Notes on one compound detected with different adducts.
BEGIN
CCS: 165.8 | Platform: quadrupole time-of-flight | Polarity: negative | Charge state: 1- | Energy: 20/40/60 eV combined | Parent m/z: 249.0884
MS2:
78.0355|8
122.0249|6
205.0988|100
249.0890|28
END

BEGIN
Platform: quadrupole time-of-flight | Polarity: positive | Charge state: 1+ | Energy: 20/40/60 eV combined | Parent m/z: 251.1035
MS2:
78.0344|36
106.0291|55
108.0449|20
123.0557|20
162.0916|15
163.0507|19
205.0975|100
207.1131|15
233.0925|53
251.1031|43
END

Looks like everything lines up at 250.0957 from 249.0884 as [M-H]-; 250.0962 from 251.1035 as [M+H]+ neutral.
{"formula": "C12H14N2O4", "fragments": "from the [M-H]- precursor, 205.0988 C11H13N2O2-; 122.0249 C6H4NO2-; 78.0355 C5H4N-", "smiles": "O=C(NCC1CCCO1)c1ccnc(C(=O)O)c1", "name": "4-{[(oxolan-2-yl)methyl]carbamoyl}pyridine-2-carboxylic acid"}
